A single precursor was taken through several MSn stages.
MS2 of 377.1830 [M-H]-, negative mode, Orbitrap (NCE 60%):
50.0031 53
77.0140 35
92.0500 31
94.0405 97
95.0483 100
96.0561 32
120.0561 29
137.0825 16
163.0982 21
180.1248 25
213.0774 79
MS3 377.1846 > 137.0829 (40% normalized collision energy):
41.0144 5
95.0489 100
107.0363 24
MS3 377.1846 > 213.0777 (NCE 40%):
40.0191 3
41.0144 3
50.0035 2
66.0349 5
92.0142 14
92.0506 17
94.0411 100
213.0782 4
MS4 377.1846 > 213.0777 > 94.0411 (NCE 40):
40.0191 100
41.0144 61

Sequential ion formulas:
C19H21N8O- -(C13H12N4O)-> C6H9N4-
C19H21N8O- -(C8H12N4)-> C11H9N4O- -(C7H5NO)-> C4H4N3-
Assigned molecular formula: C19H22N8O. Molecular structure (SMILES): c1ccccc1NC(=O)c1ccc(N2CCN(Cc3n[nH]c(C)n3)CC2)nn1. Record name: 6-{4-[(5-methyl-1H-1,2,4-triazol-3-yl)methyl]piperazin-1-yl}-N-phenylpyridazine-3-carboxamide.
